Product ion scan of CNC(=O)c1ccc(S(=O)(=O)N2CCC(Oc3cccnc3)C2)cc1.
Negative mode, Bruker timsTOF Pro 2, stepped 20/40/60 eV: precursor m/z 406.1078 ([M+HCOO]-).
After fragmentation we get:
>30%: 360.1016 [C17H18N3O4S-] 94.0291 [C5H4NO-] | 5-30%: 134.0608 [C8H8NO-] | <5%: 156.0135 [C6H6NO2S-]
Collision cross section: 200.7
